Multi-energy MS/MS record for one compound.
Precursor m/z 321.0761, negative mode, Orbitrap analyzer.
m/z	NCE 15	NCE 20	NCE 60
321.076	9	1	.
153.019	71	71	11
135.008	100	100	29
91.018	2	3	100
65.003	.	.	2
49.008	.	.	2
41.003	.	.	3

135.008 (C7H3O3-) rules the low-energy spectrum, and 91.018 (C6H3O-) rules the high-energy one.
Adduct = [M-H]-
Fragments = 153.019 C7H5O4-, 135.008 C7H3O3-, 91.018 C6H3O-
Formula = C19H14O5
Smiles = O=C(COC(=O)c1ccc(O)cc1O)c1ccc2ccccc2c1
Name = 2-(2-naphthyl)-2-oxoethyl 2,4-dihydroxybenzoate
